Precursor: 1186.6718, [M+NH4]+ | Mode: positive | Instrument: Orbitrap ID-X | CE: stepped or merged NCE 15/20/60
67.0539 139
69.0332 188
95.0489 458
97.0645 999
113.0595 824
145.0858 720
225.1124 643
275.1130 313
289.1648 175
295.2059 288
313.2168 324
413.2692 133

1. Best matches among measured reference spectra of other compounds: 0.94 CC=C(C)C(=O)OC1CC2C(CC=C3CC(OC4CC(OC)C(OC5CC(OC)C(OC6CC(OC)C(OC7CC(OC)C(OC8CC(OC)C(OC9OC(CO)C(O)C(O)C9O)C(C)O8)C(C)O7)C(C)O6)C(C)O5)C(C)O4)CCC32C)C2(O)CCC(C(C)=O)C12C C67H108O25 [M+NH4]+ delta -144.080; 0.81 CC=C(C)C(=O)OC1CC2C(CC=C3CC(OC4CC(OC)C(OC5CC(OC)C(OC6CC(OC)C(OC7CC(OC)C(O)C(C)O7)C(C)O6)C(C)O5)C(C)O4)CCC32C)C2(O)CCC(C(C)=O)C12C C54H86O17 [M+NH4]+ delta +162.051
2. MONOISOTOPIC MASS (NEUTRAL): 1168.6393
3. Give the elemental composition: C60H96O22
4. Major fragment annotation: 413.2692 C26H37O4+, 313.2168 C21H29O2+, 275.1130 C12H19O7+, 113.0595 C6H9O2+, 97.0645 C6H9O+, 95.0489 C6H7O+, 69.0332 C4H5O+, 67.0539 C5H7+
5. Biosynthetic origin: Terpenoids / Steroids
6. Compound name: Hoodigoside I
7. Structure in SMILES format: C1C2=CCC3C(CC(OC(=O)C(C)=CC)C4(C)C(C(C)=O)CCC34O)C2(C)CCC1OC1CC(OC)C(OC2CC(OC)C(OC3CC(OC)C(OC4CC(OC)C(OC5OC(CO)C(O)C(O)C5O)C(C)O4)C(C)O3)C(C)O2)C(C)O1
8. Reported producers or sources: Hoodia gordonii
